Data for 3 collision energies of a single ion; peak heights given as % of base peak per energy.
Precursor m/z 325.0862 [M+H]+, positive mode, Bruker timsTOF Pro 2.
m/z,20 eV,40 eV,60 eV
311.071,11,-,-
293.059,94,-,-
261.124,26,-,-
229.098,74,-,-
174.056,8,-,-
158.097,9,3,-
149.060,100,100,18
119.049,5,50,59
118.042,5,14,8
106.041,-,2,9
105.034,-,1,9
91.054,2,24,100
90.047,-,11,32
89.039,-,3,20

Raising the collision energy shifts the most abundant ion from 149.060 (C9H9O2+) to 91.054 (C7H7+).
FORMULA	C14H16N2O5S
SMILES	O=S(=O)(Cc1cccc(C(=O)OC)c1)Nc1onc(C)c1C
